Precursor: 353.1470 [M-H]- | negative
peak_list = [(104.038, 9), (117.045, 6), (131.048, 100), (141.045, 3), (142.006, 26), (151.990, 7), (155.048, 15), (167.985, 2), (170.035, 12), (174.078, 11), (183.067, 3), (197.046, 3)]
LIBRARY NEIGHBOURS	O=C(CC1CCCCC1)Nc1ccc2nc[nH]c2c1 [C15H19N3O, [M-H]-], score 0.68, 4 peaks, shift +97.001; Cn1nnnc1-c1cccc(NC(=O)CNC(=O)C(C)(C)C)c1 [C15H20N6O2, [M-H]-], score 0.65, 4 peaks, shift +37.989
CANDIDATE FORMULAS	C14H28FN2O3PS (+0.1 ppm), C16H18N8O2 (-2.8 ppm), C16H20F6N2 (+3.4 ppm), C14H17F3N8 (+4.1 ppm), C19H25F2O2P (-4.9 ppm); 35 CHNOPSFCl formulas within 5 ppm
FORMULA	C16H18N8O2
PRECURSOR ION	C16H17N8O2-
SMILES	Cn1nnnc1-c1cccc(NC(=O)c2cn(CC3(C)COC3)nn2)c1
INSTRUMENT	Orbitrap ID-X
COLLISION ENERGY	NCE 60%
